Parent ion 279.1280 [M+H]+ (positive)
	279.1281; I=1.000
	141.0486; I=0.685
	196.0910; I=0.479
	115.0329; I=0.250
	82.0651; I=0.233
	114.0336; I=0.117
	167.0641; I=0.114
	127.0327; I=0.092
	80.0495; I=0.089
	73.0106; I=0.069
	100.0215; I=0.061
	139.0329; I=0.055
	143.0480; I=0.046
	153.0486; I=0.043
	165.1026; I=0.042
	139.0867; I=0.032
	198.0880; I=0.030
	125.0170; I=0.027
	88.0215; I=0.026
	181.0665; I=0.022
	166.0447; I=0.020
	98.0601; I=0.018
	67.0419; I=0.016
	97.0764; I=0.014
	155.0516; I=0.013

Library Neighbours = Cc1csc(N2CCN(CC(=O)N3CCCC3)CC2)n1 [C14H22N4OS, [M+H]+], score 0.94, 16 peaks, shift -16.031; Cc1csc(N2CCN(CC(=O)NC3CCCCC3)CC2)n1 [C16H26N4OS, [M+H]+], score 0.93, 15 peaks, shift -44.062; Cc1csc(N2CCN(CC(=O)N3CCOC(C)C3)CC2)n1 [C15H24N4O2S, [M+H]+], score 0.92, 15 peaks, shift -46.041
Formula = C13H18N4OS
Precursor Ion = C13H19N4OS+
Smiles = s1cc(C)nc1N1CCN(Cc2cc(C)on2)CC1
Instrument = Bruker timsTOF Pro 2
Collision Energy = stepped 20/40/60 eV
Ccs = 164.2
